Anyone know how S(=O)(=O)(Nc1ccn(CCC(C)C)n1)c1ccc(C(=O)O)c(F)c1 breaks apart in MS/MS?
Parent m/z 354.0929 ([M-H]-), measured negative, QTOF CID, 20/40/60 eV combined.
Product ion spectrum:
abundant (>30%): 94.023 [C6H3F-], 158.992 [C6H4FO2S-], 310.104 [C14H17FN3O2S-]
less abundant (5-30%): 95.030 [C6H4F-], 157.984, 174.003 [C6H5FNO2S-], 240.025 [C9H7FN3O2S-], 290.096 [C14H16N3O2S-]
Collision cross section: 175.3
